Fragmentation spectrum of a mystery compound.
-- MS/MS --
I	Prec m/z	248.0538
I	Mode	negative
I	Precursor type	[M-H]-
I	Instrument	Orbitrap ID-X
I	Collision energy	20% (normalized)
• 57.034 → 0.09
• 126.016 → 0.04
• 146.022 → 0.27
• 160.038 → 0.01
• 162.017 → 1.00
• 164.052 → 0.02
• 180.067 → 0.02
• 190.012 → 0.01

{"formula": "C10H10F3NO3", "smiles": "CC(C)Oc1nc(C(F)(F)F)ccc1C(=O)O"}
